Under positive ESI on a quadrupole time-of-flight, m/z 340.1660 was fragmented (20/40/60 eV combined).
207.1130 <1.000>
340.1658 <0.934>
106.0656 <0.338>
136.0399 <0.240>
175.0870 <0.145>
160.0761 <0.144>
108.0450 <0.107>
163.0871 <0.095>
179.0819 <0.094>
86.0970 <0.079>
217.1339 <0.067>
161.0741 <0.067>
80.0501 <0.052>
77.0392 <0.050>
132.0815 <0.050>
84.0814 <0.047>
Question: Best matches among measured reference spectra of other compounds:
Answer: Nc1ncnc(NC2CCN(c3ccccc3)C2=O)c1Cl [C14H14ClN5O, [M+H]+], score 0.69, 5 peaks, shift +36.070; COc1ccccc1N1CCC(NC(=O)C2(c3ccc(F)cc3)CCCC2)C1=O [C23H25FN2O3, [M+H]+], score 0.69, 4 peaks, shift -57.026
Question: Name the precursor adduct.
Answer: [M+H]+
Question: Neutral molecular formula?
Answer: C19H21N3O3
Question: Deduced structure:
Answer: CCN(Cc1ncccc1C(=O)O)C1CCN(c2ccccc2)C1=O
